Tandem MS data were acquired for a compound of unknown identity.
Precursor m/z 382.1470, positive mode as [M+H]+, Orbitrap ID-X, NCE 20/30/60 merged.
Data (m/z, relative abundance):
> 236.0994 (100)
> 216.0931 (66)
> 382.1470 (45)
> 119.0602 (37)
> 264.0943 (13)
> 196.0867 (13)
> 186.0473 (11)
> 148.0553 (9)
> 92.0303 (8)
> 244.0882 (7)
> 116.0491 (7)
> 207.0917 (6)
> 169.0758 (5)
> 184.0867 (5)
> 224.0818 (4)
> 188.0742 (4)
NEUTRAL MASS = 381.1401
PRECURSOR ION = C20H18F2N5O+
FRAGMENTS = 264.0943 C13H12F2N3O+; 244.0882 C13H11FN3O+; 236.0994 C12H12F2N3+; 216.0931 C12H11FN3+; 196.0867 C12H10N3+; 186.0473 C7H6F2N3O+; 119.0602 C7H7N2+; 116.0491 C8H6N+
FORMULA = C20H17F2N5O
RDBE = 14
GROUPS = amide; benzene ring; imidazole; pyrazole
SMILES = Cn1ncc(NC(=O)C(c2ccccc2)n2cnc3ccccc32)c1C(F)F
